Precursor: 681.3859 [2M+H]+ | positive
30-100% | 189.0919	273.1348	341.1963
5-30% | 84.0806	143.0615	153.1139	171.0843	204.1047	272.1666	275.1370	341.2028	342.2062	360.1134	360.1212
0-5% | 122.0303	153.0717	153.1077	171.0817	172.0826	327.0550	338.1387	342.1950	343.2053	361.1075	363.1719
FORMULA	C19H24N4O2
FRAGMENTS	341.1963 C19H25N4O2+, 273.1348 C14H17N4O2+, 272.1666 C17H22NO2+, 189.0919 C12H13O2+, 153.1139 C7H13N4+
DIAGNOSTIC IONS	84.0806 = tetrahydropyridinium (piperidine type)
SMILES	O=C(c1ccccc1OC1CCCC1)N1CCCC(n2cncn2)C1
INSTRUMENT	Bruker timsTOF Pro 2
COLLISION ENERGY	40 eV
CCS	249.9
